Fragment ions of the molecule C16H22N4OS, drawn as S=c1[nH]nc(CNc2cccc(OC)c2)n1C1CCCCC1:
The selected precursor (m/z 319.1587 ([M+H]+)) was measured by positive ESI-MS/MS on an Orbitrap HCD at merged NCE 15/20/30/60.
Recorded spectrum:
319.158 82 C16H23N4OS+
237.080 100 C10H13N4OS+
218.154 4
196.090 24 C9H14N3S+
184.090 14 C8H14N3S+
136.075 83 C8H10NO+
124.075 33 C7H10NO+
123.067 15
116.027 16 C3H6N3S+
114.012 6 C3H4N3S+
108.057 6
102.012 42 C2H4N3S+
83.085 10 C6H11+
81.069 10 C6H9+
79.054 5 C6H7+
55.054 25 C4H7+
